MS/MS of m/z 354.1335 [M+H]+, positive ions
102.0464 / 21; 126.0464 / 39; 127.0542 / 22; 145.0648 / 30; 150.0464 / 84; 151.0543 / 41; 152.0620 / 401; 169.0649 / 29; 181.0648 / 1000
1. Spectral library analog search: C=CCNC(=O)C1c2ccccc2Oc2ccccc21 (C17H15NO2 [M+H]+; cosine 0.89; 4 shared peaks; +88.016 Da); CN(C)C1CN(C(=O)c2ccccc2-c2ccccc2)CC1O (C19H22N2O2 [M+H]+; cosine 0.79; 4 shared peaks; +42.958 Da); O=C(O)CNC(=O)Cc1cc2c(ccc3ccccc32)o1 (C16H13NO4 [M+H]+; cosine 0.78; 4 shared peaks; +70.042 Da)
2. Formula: C20H19NO5
3. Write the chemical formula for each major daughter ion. 181.0648 C13H9O+; 152.0620 C12H8+; 151.0543 C12H7+; 150.0464 C12H6+
4. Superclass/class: Benzopyrans / 1-benzopyrans
5. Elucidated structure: NC(CC1c2ccccc2Oc2ccccc21)(C(=O)O)C1CC1C(=O)O
6. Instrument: Orbitrap ID-X, MSn scans merged into one pseudo-MS2
7. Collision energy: stepped or merged NCE 15/20/30/40/60
